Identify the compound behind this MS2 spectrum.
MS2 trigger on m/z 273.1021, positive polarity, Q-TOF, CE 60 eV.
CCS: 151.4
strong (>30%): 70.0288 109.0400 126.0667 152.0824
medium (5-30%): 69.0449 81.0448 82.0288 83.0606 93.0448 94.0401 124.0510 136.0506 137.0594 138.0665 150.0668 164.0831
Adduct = [M+H]+
Neutral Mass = 272.0943
Precursor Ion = C10H17N4O3S+
Fragments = 164.0831 C8H10N3O+, 152.0824 C7H10N3O+, 138.0665 C6H8N3O+, 126.0667 C5H8N3O+, 109.0400 C5H5N2O+, 94.0401 C4H4N3+, 83.0606 C4H7N2+, 81.0448 C4H5N2+
Formula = C10H16N4O3S
Smiles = COc1ccnc(N2CCN(S(C)(=O)=O)CC2)n1
